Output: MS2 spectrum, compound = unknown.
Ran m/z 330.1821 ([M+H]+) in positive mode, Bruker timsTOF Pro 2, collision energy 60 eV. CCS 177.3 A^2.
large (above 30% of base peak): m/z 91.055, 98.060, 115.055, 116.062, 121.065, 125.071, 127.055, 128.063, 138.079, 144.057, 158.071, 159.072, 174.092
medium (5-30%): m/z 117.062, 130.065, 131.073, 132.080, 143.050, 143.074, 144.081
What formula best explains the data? C18H23N3O3. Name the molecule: 6-ethyl-2-{[4-hydroxy-2-(3-methoxyphenyl)pyrrolidin-1-yl]methyl}pyrimidin-4-ol. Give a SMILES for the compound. CCc1cc(O)nc(CN2CC(O)CC2c2cccc(OC)c2)n1.
